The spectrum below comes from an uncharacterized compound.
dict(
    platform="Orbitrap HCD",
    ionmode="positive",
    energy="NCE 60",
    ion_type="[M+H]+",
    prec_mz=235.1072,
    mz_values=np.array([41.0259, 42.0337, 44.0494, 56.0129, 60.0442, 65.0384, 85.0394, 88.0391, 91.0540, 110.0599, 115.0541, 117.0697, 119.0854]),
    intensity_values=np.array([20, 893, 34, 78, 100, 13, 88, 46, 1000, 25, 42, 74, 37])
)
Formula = C12H14N2O3
Smiles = OC(=O)CN1CCC(c2ccccc2)NC1=O
